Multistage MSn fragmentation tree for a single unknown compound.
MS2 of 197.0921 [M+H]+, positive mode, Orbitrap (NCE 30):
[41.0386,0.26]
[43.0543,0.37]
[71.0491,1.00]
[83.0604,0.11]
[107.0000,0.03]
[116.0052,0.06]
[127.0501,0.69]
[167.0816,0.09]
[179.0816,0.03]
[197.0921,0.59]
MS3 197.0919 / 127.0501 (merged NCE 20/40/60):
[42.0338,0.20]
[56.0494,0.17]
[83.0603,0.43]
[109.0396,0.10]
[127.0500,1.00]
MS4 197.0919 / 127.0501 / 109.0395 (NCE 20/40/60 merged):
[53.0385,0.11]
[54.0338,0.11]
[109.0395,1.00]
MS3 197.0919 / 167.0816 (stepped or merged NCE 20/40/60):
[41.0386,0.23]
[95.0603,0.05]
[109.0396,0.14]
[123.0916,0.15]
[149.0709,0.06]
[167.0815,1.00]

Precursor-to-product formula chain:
C9H13N2O3+, minus C4H6O gives C5H7N2O2+, minus H2O gives C5H5N2O+
C9H13N2O3+, minus CH2O gives C8H11N2O2+
FORMULA	C9H12N2O3
SMILES	c1(C)nn(C2CCOC2)cc1C(=O)O
